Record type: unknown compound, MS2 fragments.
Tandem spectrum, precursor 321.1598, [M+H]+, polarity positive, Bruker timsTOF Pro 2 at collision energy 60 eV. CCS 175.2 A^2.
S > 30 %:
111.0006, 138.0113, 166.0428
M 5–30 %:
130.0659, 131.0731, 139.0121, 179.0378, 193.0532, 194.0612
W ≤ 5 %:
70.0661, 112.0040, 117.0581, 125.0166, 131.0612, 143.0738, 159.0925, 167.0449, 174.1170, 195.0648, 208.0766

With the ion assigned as [M+H]+, the free molecule has mass 321.1598 - 1.0073 = 320.1525.
10 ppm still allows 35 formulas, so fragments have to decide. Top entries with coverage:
C11H22FN6O2P -0.2 ppm, 59%
C12H21F5N2O2 +0.6 ppm, 34%
C12H22ClFN6O -0.8 ppm, 32%
C10H18F2N8O2 +1.4 ppm, 34%
C15H21ClN6 +2.8 ppm, 76%
On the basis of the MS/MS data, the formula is C15H21ClN6 (+2.8 ppm; 8 rings and double bonds).
Breaking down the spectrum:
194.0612 C10H11ClN2+, loss of C5H11N4
179.0378 C9H8ClN2+, loss of C6H14N4
166.0428 C9H9ClN+, loss of C6H13N5
138.0113 C7H5ClN+, loss of C8H17N5
131.0731 C9H9N+, loss of C6H13ClN5
130.0659 C9H8N+, loss of C6H14ClN5
111.0006 C6H4Cl+, loss of C9H18N6
Explained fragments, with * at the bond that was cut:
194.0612 *N1CCN(c2cccc(Cl)c2)CC1
111.0006 *c1cccc(Cl)c1
Final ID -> CCCn1nnnc1CN1CCN(c2cccc(Cl)c2)CC1 | C15H21ClN6
